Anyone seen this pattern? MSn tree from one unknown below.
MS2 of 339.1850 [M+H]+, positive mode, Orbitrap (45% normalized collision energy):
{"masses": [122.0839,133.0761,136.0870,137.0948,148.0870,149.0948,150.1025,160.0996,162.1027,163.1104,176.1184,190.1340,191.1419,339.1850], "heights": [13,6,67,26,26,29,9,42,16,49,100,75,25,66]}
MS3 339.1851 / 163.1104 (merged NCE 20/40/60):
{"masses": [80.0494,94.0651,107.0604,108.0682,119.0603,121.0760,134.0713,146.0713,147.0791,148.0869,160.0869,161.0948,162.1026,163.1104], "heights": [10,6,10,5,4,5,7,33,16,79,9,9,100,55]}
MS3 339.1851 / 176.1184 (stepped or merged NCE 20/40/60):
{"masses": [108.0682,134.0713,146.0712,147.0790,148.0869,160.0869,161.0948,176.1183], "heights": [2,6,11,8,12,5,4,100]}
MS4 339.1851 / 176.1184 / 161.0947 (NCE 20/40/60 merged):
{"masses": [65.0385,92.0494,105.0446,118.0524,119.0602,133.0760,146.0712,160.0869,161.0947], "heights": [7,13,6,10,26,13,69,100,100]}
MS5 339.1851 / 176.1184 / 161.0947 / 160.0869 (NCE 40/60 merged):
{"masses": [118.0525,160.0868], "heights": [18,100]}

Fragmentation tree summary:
C16H27N4O2S+, minus C7H14NO2S gives C9H13N3+
C16H27N4O2S+, minus C6H13NO2S gives C10H14N3+, minus CH3 gives C9H11N3+, minus H gives C9H10N3+
1. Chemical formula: C16H26N4O2S
2. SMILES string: Cc1ncnc(N2CCC(S(=O)(=O)N3CCCCC3)CC2)c1C
